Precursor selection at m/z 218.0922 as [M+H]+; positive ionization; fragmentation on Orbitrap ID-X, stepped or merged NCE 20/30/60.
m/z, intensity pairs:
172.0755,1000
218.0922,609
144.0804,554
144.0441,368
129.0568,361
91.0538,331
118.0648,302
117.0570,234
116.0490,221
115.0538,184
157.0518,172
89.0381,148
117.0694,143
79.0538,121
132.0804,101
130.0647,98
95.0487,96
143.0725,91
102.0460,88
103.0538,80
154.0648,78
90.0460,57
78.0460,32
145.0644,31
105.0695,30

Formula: C11H11N3O2
Smiles: CCc1ccc(-n2cc(C(=O)O)nn2)cc1
